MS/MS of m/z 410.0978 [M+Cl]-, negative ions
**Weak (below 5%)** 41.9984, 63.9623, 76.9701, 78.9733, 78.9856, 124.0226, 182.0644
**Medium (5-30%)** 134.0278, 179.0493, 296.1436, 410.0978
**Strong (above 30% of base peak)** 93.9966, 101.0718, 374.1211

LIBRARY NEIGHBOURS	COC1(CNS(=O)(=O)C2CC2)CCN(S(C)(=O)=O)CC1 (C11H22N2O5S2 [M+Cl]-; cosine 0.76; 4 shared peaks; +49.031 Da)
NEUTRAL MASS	375.1286
FORMULA	C15H25N3O4S2
FRAGMENTS	374.1211 C15H24N3O4S2-, 296.1436 C14H22N3O2S-, 179.0493 C5H11N2O3S-, 134.0278 C4H8NO2S-, 124.0226 C6H6NS-, 101.0718 C4H9N2O-, 93.9966 CH4NO2S-, 78.9733 HNO2S-
SMILES	CC(C)(NS(C)(=O)=O)C(=O)NCC(c1cccs1)N1CCOCC1
INSTRUMENT	Orbitrap ID-X, MSn scans merged into one pseudo-MS2
COLLISION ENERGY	stepped or merged NCE 15/20/40/60
